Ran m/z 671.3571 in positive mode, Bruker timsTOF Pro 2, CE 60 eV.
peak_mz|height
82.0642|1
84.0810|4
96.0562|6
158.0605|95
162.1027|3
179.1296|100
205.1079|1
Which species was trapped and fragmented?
[2M+H]+
Molecular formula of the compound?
C19H21N5O
Which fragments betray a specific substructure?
84.0810 = tetrahydropyridinium (piperidine type)
Structure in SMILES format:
Cc1[nH]c2ccccc2c1C(=O)N1CCC(Nc2cccnn2)CC1
